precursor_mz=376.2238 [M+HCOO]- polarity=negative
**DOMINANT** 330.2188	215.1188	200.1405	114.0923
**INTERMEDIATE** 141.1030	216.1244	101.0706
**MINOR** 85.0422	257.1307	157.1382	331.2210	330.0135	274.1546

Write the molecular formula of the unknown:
C19H29N3O2
Assign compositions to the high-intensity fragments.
330.2188 C19H28N3O2-, 215.1188 C13H15N2O-, 200.1405 C9H18N3O2-, 141.1030 C7H13N2O-, 114.0923 C6H12NO-
What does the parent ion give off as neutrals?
CH2O2 (formic acid from the adduct) to 330.2188
Identify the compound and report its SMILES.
CN(CC(=O)NC1CCCc2ccccc21)CC(=O)NC(C)(C)C
Which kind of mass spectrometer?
Bruker timsTOF Pro 2
Which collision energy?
40 eV
CCS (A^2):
189.1
